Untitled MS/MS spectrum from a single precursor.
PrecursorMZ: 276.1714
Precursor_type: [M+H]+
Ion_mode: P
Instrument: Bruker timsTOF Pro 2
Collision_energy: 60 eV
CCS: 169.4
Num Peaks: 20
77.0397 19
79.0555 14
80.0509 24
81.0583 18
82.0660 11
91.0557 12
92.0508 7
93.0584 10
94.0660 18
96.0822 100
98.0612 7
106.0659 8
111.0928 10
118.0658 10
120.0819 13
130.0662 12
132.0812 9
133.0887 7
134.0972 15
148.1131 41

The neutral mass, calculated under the [M+H]+ assumption, is 276.1714 - 1.0073 = 275.1641 Da.
Neutral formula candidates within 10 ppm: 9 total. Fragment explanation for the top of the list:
C8H21N9S +0.2 ppm, 72%
C12H22FN3O3 -1.4 ppm, 69%
C15H21N3O2 +2.7 ppm, 100%
C8H18FN9O +8.3 ppm, 97%
Going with C15H21N3O2 here - most fragments fit it, +2.7 ppm off, RDBE 7.
Annotated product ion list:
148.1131 C10H14N+, loss of C5H8N2O2
134.0972 C9H12N+, loss of C6H10N2O2
120.0819 C8H10N+, loss of C7H12N2O2
96.0822 C6H10N+, loss of C9H12N2O2
94.0660 C6H8N+, loss of C9H14N2O2
81.0583 C5H7N+, loss of C10H15N2O2
80.0509 C5H6N+, loss of C10H16N2O2
79.0555 C6H7+, loss of C9H15N3O2
77.0397 C6H5+, loss of C9H17N3O2
Rough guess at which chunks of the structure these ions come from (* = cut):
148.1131 *CC1(*)CCCN(CC#CC)C1
134.0972 *C1(*)CCCN(CC#CC)C1
120.0819 *CCCN(C*)CC#CC
Best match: CC#CCN1CCCC(O)(Cc2nc(C3CC3)no2)C1 [C15H21N3O2]
